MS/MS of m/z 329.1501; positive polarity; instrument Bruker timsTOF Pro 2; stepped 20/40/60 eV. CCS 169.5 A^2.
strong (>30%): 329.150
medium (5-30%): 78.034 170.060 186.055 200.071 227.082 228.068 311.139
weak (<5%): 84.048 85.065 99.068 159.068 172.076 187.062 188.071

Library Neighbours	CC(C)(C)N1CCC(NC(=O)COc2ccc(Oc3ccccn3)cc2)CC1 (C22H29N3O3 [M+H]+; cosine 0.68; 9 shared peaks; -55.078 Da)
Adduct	[M+H]+
Candidate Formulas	C18H20N2O4 (+1.6 ppm), C16H25FN2S2 (-4.6 ppm), C11H17FN8O3 (+6.3 ppm), C14H26ClFO5 (-7.5 ppm), C16H19F3N2O2 (+9.0 ppm); 49 CHNOPSFCl formulas within 10 ppm
Formula	C18H20N2O4
Groups	amide; benzene ring; pyridine
Smiles	O=C(COc1ccc(Oc2ccccn2)cc1)NC1CCCOC1
Name	N-(oxan-3-yl)-2-[4-(pyridin-2-yloxy)phenoxy]acetamide
